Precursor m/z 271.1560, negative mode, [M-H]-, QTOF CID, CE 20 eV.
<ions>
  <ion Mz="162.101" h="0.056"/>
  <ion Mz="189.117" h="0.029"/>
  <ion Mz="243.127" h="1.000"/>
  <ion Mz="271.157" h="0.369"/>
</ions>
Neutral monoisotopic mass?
272.1637
Neutral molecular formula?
C15H20N4O
What's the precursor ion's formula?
C15H19N4O-
Determine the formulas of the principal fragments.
243.127 C13H15N4O-
Give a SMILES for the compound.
Cc1cc(C2CCCN(C(=O)C3(C#N)CCC3)C2)n[nH]1
